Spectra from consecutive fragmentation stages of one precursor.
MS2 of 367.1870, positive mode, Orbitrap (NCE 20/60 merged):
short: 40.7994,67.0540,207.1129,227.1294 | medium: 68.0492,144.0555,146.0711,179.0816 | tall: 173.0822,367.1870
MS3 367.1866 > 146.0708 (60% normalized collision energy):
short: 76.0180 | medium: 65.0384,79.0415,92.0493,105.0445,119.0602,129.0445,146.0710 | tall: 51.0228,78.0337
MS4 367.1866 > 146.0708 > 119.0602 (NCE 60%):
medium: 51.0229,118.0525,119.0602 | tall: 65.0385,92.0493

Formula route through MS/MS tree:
C19H23N6O2+ -(C11H15N3O2)-> C8H8N3+ -(CHN)-> C7H7N2+
1. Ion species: [M+H]+
2. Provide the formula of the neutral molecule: C19H22N6O2
3. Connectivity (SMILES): N1(C2CCN(c3nc(C)nc4cnccc34)CC2)CC(=O)N(C2CC2)C1=O
